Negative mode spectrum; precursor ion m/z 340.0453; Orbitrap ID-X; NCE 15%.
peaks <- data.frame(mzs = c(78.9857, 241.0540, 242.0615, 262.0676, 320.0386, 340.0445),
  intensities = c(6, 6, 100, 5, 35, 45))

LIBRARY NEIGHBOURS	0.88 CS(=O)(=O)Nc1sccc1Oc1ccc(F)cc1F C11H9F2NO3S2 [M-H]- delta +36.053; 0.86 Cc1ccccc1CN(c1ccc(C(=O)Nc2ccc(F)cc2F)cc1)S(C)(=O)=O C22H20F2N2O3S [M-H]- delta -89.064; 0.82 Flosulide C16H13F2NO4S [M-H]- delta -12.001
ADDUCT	[M-H]-
FORMULA	C15H13F2NO4S
NEUTRAL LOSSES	FH (hydrogen fluoride) to 320.0386
SMILES	O=C(C)c1ccc(NS(C)(=O)=O)c(Oc2ccc(F)cc2F)c1
